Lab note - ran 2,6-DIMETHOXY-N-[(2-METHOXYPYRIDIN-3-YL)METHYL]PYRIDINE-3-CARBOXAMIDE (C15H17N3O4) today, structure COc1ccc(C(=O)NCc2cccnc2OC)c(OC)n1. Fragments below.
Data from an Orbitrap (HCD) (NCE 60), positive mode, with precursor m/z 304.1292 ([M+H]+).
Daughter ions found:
>30%	110.0599 [C6H8NO+]; 166.0498 [C8H8NO3+]
5-30%	65.0384; 80.0493 [C5H6N+]; 85.0282; 92.0493 [C6H6N+]; 94.0650 [C6H8N+]; 96.0442 [C5H6NO+]; 108.0443 [C6H6NO+]; 122.0599 [C7H8NO+]; 136.0392 [C7H6NO2+]; 184.0605
<5%	53.0385; 82.0285; 95.0126; 98.0599 [C5H8NO+]; 123.0551 [C6H7N2O+]; 138.0548 [C7H8NO2+]; 154.0497 [C7H8NO3+]
